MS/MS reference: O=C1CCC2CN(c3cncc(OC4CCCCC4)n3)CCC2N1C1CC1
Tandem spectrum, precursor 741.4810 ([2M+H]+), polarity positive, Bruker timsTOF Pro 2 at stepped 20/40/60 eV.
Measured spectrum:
strong (>30%): 289.167 [C15H21N4O2+] 371.245 [C21H31N4O2+]
medium (5-30%): 150.067 [C7H8N3O+] 152.108 [C9H14NO+]
weak (<5%): 232.145 [C13H18N3O+]
Ion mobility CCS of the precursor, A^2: 277.2
